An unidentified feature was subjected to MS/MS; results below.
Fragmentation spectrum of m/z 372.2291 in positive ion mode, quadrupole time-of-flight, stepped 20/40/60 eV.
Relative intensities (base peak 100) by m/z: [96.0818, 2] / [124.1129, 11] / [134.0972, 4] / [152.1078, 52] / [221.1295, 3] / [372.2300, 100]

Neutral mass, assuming [M+H]+: 372.2291 - 1.0073 = 371.2218 Da.
Note: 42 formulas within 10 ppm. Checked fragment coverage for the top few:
C18H30FN3O4 -0.6 ppm, 97%
C21H29N3O3 +2.5 ppm, 97%
C16H30ClN7O +4.8 ppm, 97%
C15H30N7O2P +5.3 ppm, 97%
C18H33N3O3S -6.6 ppm, 97%
Coverage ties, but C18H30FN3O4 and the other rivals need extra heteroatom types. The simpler C21H29N3O3 is right (+2.5 ppm; RDBE 9).
Product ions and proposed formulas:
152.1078 C9H14NO+, loss of C12H16N2O2
134.0972 C9H12N+, loss of C12H18N2O3
124.1129 C8H14N+, loss of C13H16N2O3
Give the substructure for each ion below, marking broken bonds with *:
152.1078 *C(=O)C1CCN(C2CC2)CC1
124.1129 *C1CCN(C2CC2)CC1
Match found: C21H29N3O3 / COc1ccc(NC(=O)C2CCN(C3CC3)CC2)cc1N1CCCCC1=O
